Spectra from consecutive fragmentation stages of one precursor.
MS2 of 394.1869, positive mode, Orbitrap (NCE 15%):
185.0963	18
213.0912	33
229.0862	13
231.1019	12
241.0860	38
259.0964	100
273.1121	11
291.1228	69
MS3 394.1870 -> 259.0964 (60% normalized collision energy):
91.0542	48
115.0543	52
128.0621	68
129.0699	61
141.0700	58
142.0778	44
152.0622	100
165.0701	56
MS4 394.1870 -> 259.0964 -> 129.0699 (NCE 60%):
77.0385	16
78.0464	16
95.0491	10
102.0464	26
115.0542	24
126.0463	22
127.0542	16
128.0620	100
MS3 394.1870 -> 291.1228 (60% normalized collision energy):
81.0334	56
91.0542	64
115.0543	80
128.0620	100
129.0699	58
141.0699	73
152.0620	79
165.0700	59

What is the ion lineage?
C20H28NO7+ -(C5H13NO3)-> C15H15O4+
C20H28NO7+ -(C4H9NO2)-> C16H19O5+
Question: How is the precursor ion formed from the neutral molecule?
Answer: [M+NH4]+
Question: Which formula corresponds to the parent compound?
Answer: C20H24O7
Question: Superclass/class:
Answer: Terpene lactones
Question: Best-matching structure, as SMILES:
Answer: C12C=C(CO)CCC=C(C=O)C(OC(=O)C(=C)C)C(OC)C1C(=C)C(=O)O2
